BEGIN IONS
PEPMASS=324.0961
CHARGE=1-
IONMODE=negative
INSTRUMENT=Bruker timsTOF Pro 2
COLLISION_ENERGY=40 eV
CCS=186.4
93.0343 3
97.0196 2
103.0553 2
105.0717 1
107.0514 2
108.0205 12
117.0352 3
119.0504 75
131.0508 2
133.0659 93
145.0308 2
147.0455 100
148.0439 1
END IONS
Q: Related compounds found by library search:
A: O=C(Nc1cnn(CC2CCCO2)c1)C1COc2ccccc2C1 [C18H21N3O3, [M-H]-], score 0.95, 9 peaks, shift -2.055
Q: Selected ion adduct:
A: [M-H]-
Q: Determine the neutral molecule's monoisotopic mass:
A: 325.1038
Q: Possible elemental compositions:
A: C14H25Cl2NOS (0.0 ppm), C13H19N5OS2 (+0.8 ppm), C15H14F3N3O2 (-1.3 ppm); 58 CHNOPSFCl formulas within 10 ppm
Q: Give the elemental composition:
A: C15H14F3N3O2
Q: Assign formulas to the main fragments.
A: 147.0455 C9H7O2-, 133.0659 C9H9O-, 119.0504 C8H7O-
Q: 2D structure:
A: O=C(Nc1cnn(CC(F)(F)F)c1)C1COc2ccccc2C1
Q: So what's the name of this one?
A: N-[1-(2,2,2-trifluoroethyl)-1H-pyrazol-4-yl]-3,4-dihydro-2H-1-benzopyran-3-carboxamide
